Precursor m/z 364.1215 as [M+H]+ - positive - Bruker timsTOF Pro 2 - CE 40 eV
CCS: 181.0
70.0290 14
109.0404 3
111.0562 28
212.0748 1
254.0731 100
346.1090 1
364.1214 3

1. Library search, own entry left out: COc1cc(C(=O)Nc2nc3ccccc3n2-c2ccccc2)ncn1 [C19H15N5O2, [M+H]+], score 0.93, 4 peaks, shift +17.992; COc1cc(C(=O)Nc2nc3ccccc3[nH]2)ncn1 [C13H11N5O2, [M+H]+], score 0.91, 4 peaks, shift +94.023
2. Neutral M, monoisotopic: 363.1132
3. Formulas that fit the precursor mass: C11H16ClF2N9O (+2.2 ppm), C13H22ClN5O3S (+2.9 ppm), C19H14FN5O2 (+2.9 ppm); 96 CHNOPSFCl formulas within 10 ppm
4. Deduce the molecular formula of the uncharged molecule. C19H14FN5O2
5. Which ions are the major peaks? 254.0731 C14H9FN3O+
6. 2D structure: COc1cc(C(=O)Nc2nc3ccccc3n2-c2ccccc2F)ncn1
7. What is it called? N-[1-(2-fluorophenyl)-1H-1,3-benzodiazol-2-yl]-6-methoxypyrimidine-4-carboxamide
